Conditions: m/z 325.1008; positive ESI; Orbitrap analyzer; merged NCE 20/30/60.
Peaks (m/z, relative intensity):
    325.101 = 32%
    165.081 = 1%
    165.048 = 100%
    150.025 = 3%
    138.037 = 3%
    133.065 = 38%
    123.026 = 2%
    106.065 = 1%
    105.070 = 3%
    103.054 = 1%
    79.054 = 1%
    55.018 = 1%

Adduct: [M+H]+
Formula: C18H16N2O2S
Fragments: 165.048 C8H9N2S+; 133.065 C9H9O+
Rdbe: 12
Smiles: Cc1ccc2nc(NC(=O)Cc3ccc4c(c3)CCO4)sc2c1
